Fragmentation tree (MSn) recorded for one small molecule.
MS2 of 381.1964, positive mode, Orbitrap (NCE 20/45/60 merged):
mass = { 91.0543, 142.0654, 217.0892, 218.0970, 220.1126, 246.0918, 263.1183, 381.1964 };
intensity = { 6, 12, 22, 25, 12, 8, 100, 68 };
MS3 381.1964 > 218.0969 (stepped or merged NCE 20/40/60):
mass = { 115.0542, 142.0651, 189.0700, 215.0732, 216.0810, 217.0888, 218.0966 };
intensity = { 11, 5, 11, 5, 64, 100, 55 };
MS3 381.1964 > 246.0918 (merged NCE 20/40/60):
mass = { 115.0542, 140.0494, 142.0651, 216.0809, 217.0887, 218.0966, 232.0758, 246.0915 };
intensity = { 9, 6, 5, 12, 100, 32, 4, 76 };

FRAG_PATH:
C26H25N2O+ -(C10H13NO)-> C16H12N+
C26H25N2O+ -(C9H13N)-> C17H12NO+
Adduct	[M+H]+
Formula	C26H24N2O
Class	Phenylquinolines
Smiles	CCC(NC(=O)c1c(C)c(-c2ccccc2)nc2ccccc12)c1ccccc1
